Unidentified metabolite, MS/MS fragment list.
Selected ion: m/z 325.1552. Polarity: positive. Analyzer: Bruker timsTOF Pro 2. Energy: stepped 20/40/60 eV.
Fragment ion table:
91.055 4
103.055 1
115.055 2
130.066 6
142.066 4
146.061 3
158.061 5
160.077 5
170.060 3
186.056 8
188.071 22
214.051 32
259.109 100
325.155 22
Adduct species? [M+H-H2O]+
Determine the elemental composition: C19H22N2O4
SMILES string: CCNC(=O)c1ccc(C)c(NC(=O)C2C3C=CC(C3)C2C(=O)O)c1
Name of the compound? 3-{[5-(ethylcarbamoyl)-2-methylphenyl]carbamoyl}bicyclo[2.2.1]hept-5-ene-2-carboxylic acid
